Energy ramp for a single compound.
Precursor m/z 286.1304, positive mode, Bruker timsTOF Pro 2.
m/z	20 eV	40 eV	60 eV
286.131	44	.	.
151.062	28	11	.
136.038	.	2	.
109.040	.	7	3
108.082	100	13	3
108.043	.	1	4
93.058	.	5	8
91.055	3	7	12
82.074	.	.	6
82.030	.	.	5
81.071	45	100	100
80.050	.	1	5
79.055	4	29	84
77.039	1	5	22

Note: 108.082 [C7H10N+] is the top peak at low CE, replaced by 81.071 [C6H9+] once the energy is high.
Q: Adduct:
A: [M+H]+
Q: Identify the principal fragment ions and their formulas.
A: 151.062 C6H7N4O+, 108.082 C7H10N+, 91.055 C7H7+, 81.071 C6H9+, 79.055 C6H7+, 77.039 C6H5+
Q: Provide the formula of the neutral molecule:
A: C14H15N5O2
Q: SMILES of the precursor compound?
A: COc1cnc(-c2noc(C3(C#N)CCCCC3)n2)cn1
Q: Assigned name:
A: 1-[3-(5-methoxypyrazin-2-yl)-1,2,4-oxadiazol-5-yl]cyclohexane-1-carbonitrile
